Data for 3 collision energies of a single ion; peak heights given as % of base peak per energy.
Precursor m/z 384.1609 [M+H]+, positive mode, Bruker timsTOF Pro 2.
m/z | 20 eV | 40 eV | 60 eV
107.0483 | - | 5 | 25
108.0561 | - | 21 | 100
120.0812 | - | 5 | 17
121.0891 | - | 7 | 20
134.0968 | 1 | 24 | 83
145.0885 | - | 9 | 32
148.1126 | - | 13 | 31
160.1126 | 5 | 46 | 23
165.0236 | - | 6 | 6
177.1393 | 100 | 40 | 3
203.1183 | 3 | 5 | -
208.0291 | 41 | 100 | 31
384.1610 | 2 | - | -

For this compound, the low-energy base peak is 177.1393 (C11H17N2+) and the high-energy base peak is 108.0561 (C5H6N3+).
Q: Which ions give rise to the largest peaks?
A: 208.0291 C7H6N5OS+, 177.1393 C11H17N2+, 160.1126 C11H14N+, 148.1126 C10H14N+, 145.0885 C10H11N+, 134.0968 C9H12N+, 121.0891 C8H11N+, 120.0812 C8H10N+
Q: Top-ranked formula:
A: C18H21N7OS
Q: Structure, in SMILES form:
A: C(=O)(Nc1nnc(-c2cn[nH]c2C)s1)N1Cc2ccccc2N(C)CC1C
